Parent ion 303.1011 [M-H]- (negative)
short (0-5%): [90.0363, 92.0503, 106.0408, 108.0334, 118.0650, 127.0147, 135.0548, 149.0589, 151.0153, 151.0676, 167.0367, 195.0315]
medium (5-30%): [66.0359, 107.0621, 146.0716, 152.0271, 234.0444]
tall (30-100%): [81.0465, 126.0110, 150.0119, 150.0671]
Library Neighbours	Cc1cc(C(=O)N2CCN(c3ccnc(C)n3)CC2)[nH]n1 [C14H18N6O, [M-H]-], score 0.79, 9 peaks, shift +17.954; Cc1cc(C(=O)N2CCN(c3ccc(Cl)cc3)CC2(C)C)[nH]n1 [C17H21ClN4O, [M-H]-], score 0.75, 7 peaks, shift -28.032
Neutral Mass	304.1091
Formula	C15H17ClN4O
Groups	amide; aniline nitrogen; benzene ring; piperazine; pyrazole; aryl chloride
Smiles	Cc1cc(C(=O)N2CCN(c3cccc(Cl)c3)CC2)[nH]n1
Instrument	Bruker timsTOF Pro 2
Collision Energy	40 eV
Ccs	178.7
